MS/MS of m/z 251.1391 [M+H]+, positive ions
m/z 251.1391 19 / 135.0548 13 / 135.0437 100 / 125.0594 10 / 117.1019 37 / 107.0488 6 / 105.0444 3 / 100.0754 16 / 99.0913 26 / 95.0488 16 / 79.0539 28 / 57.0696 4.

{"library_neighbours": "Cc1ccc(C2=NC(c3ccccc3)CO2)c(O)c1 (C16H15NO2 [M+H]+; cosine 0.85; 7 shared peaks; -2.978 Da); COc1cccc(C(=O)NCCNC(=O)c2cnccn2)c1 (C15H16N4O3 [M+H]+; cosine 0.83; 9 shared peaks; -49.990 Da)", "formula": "C13H18N2O3", "groups": "amide, phenol, benzene ring", "smiles": "Cc1cc(C(=O)NCCCCC(N)=O)ccc1O", "instrument": "Orbitrap ID-X", "collision_energy": "NCE 15/20/60 merged"}
